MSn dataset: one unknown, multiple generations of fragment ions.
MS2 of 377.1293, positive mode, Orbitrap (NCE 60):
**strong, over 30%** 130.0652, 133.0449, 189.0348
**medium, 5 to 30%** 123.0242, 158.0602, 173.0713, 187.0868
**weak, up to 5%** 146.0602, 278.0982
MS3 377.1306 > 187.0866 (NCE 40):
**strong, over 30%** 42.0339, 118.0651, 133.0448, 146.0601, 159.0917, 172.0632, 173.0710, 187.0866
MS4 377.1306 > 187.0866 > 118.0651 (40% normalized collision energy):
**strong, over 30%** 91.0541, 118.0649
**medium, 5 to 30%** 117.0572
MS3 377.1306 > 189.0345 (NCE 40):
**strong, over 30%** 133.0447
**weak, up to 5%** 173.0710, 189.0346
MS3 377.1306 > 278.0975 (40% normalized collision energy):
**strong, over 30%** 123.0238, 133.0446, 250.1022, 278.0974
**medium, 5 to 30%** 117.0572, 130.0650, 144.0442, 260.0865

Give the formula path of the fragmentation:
C22H18FN2O3+ -(C11H7FO2)-> C11H11N2O+ -(C3H3NO)-> C8H8N+
C22H18FN2O3+ -(C11H12N2O)-> C11H6FO2+
{"adduct": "[M+H]+", "formula": "C22H17FN2O3", "smiles": "CN(Cc1cc(=O)[nH]c2ccccc12)C(=O)c1ccc(-c2ccc(F)cc2)o1"}
